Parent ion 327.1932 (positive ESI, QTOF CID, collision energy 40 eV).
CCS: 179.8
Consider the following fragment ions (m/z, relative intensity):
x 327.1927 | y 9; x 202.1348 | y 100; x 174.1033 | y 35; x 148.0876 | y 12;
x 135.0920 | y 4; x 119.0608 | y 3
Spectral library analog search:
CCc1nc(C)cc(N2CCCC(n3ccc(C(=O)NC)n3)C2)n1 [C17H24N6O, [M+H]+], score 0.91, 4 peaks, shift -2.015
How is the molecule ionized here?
[M+H]+
What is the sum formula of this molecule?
C17H22N6O
Annotated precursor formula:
C17H23N6O+
Annotate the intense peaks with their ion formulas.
202.1348 C12H16N3+; 174.1033 C10H12N3+; 148.0876 C8H10N3+; 135.0920 C8H11N2+
List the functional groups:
amide; piperidine; pyrazole; pyrimidine
What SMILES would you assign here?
CNC(=O)c1ccn(C2CCCN(c3ccnc(C4CC4)n3)C2)n1
